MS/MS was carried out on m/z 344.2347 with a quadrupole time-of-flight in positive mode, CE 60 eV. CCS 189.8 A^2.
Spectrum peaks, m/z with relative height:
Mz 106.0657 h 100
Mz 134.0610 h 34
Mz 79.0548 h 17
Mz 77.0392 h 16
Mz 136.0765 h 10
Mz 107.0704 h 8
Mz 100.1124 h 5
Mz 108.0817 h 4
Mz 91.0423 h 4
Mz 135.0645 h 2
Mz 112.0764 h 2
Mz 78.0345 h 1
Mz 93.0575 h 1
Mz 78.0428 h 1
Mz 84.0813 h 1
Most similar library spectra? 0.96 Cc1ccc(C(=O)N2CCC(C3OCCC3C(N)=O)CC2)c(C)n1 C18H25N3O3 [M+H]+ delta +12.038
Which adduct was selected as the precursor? [M+H]+
What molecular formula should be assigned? C20H29N3O2
Formula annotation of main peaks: 136.0765 C8H10NO+; 134.0610 C8H8NO+; 108.0817 C7H10N+; 106.0657 C7H8N+; 100.1124 C6H14N+; 91.0423 C6H5N+; 79.0548 C6H7+; 77.0392 C6H5+
Functional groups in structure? amide, pyridine, piperidine
What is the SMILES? Cc1ccc(C(=O)N2CCC(C(=O)N3CCC(C)CC3)CC2)c(C)n1
Compound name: 2,6-dimethyl-3-[4-(4-methylpiperidine-1-carbonyl)piperidine-1-carbonyl]pyridine
